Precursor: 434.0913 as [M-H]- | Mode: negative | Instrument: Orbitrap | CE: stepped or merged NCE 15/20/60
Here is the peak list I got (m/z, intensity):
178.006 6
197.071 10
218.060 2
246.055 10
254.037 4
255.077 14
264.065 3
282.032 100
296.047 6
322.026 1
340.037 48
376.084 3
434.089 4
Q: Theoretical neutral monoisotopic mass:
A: 435.0986
Q: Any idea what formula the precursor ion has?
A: C23H17ClN3O4-
Q: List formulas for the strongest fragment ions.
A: 376.084 C21H15ClN3O2-, 255.077 C14H11N2O3-, 246.055 C16H8NO2-, 197.071 C12H9N2O-, 178.006 C9H5ClNO-
Q: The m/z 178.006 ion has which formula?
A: C9H5ClNO-
Q: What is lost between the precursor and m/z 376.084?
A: C2H2O2
Q: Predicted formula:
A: C23H18ClN3O4
Q: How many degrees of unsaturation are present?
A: 16
Q: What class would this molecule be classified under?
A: Quinolines and derivatives / Hydroxyquinolines
Q: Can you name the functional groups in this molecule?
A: carboxylic acid, phenol, aniline nitrogen, benzene ring, pyridine, aryl chloride
Q: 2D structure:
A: O=C(O)COc1ccccc1C(Nc1ccccn1)c1cc(Cl)c2cccnc2c1O
Q: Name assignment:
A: Mcl1-IN-1
